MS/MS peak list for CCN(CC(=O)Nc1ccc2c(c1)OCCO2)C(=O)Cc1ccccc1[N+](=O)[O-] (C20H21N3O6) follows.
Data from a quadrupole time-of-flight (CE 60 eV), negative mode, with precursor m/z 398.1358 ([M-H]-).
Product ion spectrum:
strong (>30%): 149.0121 [C7H3NO3-]
medium (5-30%): 121.0167 [C6H3NO2-] 122.0254 [C6H4NO2-] 207.0779 [C10H11N2O3-]
weak (<5%): 147.0320
Ion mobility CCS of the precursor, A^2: 200.8
